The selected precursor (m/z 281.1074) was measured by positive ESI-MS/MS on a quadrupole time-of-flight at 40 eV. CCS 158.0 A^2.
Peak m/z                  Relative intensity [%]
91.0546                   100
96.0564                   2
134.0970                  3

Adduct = [M+H]+
Formula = C12H16N4O2S
Smiles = CN(Cc1ncnn1C)S(=O)(=O)Cc1ccccc1
